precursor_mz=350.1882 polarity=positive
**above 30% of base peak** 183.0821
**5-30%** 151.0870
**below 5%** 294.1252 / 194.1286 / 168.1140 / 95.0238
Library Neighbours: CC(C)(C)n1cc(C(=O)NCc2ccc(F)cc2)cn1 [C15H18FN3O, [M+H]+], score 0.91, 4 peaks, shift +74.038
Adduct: [M+H]+
Neutral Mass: 349.1802
Formula: C18H24FN3O3
Rdbe: 8
Groups: amide, methoxy, benzene ring, pyrazole, aryl fluoride
Name: 1-tert-butyl-N-[1-(2-fluoro-4,5-dimethoxyphenyl)ethyl]-1H-pyrazole-4-carboxamide
Smiles: COc1cc(F)c(C(C)NC(=O)c2cnn(C(C)(C)C)c2)cc1OC
Instrument: Bruker timsTOF Pro 2
Collision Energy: 20 eV
Ccs: 193.4
